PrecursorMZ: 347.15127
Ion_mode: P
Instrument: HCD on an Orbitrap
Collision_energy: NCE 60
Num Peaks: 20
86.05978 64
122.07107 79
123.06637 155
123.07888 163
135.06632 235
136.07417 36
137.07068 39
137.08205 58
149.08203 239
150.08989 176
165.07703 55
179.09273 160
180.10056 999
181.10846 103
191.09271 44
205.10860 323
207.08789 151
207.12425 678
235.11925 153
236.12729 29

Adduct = [M+H]+
Formula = C17H19FN4O3
Smiles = CC(Oc1ccc(F)cc1)C(=O)Nc1cc(N2CCOCC2)ncn1
